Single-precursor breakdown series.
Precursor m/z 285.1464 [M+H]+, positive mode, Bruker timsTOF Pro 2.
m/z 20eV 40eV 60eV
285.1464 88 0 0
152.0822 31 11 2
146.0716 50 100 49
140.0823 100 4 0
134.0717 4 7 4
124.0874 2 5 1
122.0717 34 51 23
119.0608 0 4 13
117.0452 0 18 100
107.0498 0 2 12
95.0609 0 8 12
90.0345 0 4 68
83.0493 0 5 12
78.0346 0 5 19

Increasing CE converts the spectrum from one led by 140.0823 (C6H10N3O+) to one led by 117.0452 (C7H5N2+).
1. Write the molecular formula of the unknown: C14H16N6O
2. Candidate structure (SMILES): Cc1ccc(NCC2CCOC2c2ncn[nH]2)nc1C#N
